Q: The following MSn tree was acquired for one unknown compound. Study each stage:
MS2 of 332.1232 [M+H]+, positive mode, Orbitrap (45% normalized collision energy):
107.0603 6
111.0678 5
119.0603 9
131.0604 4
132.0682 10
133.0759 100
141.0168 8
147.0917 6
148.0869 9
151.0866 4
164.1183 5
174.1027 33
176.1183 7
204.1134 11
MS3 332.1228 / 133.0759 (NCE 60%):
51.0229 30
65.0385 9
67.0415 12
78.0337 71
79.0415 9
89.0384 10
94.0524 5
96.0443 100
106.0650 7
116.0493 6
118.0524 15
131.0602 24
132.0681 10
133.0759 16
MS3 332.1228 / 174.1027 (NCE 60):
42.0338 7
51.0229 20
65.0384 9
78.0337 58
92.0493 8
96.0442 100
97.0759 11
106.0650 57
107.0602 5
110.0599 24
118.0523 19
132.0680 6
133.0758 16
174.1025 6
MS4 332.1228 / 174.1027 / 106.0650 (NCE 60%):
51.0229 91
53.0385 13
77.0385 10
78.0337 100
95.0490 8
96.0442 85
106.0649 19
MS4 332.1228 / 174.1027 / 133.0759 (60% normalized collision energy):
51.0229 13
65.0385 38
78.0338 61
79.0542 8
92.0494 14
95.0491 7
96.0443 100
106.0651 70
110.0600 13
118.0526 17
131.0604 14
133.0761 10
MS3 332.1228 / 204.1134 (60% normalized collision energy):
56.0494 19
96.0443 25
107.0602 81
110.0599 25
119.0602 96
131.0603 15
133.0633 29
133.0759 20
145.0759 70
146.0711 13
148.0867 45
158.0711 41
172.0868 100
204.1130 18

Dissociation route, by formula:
C17H19FN3OS+, minus C9H10FNOS gives C8H9N2+
C17H19FN3OS+, minus C7H7FOS gives C10H12N3+, minus C3H4N2 gives C7H8N+
C17H19FN3OS+, minus C7H7FOS gives C10H12N3+, minus C2H3N gives C8H9N2+
C17H19FN3OS+, minus C6H5FS gives C11H14N3O+
Give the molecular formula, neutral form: C17H18FN3OS
Can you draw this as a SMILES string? CN(C(=O)CSc1ccc(F)cc1)C1CN(c2ccccn2)C1
